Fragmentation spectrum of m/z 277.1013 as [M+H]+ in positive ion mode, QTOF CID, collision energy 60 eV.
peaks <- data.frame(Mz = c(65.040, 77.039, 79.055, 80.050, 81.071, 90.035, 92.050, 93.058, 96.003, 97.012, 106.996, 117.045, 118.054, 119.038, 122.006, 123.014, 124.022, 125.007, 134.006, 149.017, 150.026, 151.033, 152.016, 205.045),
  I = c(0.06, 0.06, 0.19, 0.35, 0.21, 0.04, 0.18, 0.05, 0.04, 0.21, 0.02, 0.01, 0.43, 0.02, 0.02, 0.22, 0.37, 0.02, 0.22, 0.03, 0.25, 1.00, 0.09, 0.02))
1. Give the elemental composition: C14H16N2O2S
2. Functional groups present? amide, alcohol, benzene ring, thiazole
3. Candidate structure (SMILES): C1CC(C(=O)Nc2ccc3ncsc3c2)CCC1O
